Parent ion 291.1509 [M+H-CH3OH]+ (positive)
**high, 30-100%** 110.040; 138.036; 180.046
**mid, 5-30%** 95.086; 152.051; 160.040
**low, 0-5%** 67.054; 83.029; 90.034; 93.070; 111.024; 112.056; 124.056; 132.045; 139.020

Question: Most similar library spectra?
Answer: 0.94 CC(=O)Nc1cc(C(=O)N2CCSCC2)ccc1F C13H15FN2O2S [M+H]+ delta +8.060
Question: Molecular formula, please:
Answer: C17H23FN2O3
Question: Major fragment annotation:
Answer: 180.046 C9H7FNO2+; 160.040 C9H6NO2+; 152.051 C8H7FNO+; 138.036 C7H5FNO+; 124.056 C7H7FN+; 110.040 C6H5FN+; 95.086 C7H11+; 90.034 C6H4N+
Question: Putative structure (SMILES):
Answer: COC1(C)CC(NC(=O)c2ccc(F)c(NC(C)=O)c2)C1(C)C
Question: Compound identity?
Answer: 3-acetamido-4-fluoro-N-(3-methoxy-2,2,3-trimethylcyclobutyl)benzamide
Question: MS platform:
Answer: Bruker timsTOF Pro 2
Question: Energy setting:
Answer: 40 eV
Question: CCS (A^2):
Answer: 169.2
